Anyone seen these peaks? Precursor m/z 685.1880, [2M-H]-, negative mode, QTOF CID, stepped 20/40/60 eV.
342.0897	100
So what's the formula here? C19H18ClNO3.
